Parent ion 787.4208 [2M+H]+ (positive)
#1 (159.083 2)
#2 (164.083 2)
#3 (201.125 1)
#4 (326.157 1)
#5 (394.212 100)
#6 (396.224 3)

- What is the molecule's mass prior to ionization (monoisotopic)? 393.2052
- Which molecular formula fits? C23H27N3O3
- Groups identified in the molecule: amide; methoxy; benzene ring
- Predicted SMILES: COc1ccc(C2(C(=O)N3CCc4nn(C)c(=O)cc4C3)CC3(CCC3)C2)cc1
- Which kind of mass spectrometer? Bruker timsTOF Pro 2
- Which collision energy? 20/40/60 eV combined
- CCS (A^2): 279.9
